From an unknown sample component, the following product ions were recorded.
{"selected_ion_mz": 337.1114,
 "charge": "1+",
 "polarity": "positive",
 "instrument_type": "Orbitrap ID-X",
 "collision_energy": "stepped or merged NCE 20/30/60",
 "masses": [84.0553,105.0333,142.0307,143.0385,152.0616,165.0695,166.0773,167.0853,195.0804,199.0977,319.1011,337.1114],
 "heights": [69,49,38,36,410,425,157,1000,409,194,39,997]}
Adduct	[M+H]+
Fragments	195.0804 C14H11O+, 167.0853 C13H11+, 166.0773 C13H10+, 165.0695 C13H9+, 105.0333 C7H5O+
Formula	C18H16N4OS
Name	2-[(4,6-diaminopyrimidin-2-yl)sulfanyl]-1,2-diphenylethanone
Smiles	Nc1cc(N)nc(SC(C(=O)c2ccccc2)c2ccccc2)n1
